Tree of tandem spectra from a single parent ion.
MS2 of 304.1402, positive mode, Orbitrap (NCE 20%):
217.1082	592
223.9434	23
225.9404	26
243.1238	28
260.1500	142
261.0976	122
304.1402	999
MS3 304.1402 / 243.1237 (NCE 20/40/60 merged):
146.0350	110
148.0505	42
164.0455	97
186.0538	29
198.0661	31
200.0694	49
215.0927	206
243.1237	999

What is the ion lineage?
C14H18N5O3+, minus CH3NO2 gives C13H15N4O+
- What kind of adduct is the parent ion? [M+H]+
- Which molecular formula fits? C14H17N5O3
- What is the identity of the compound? pipemidic acid
- Structure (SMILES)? C1CN(c2ncc3c(=O)c(C(=O)O)cn(CC)c3n2)CCN1
